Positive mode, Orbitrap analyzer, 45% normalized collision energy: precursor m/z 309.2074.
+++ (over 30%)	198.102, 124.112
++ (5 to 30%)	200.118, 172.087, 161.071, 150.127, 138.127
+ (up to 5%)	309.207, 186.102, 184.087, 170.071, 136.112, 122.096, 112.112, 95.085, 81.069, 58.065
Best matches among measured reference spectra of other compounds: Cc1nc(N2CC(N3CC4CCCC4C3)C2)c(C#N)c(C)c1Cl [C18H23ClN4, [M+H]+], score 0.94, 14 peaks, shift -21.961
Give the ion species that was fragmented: [M+H]+
Elemental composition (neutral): C19H24N4
Structural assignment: N#Cc1cc2c(nc1N1CC(N3CC4CCCC4C3)C1)CCC2
